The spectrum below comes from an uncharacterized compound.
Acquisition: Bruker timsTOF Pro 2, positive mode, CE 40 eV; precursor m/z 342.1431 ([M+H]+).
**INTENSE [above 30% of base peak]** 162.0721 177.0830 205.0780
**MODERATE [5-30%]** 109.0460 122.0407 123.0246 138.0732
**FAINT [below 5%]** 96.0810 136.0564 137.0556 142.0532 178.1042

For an [M+H]+ ion, the uncharged species has mass 342.1431 - 1.0073 = 341.1358 Da.
Taking C16H18F3N3O2 from the 58 candidates at 10 ppm (+2.1 ppm error, RDBE 8).
Sub-formulas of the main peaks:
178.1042 C8H14F2NO+, loss of C8H5FN2O
162.0721 C7H10F2NO+, loss of C9H9FN2O
138.0732 C5H10F2NO+, loss of C11H9FN2O
136.0564 C5H8F2NO+, loss of C11H11FN2O
122.0407 C4H6F2NO+, loss of C12H13FN2O
109.0460 C4H7F2O+, loss of C12H12FN3O
Possible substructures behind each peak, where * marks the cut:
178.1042 *C1(C)CN(CCOCC(F)F)C1
162.0721 *C1(*)CN(CCOCC(F)F)C1
122.0407 *N(*)CCOCC(F)F
109.0460 *CCOCC(F)F
Structure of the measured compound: 2-{1-[2-(2,2-difluoroethoxy)ethyl]-3-methylazetidin-3-yl}-5-(2-fluorophenyl)-1,3,4-oxadiazole, C16H18F3N3O2, CC1(c2nnc(-c3ccccc3F)o2)CN(CCOCC(F)F)C1.
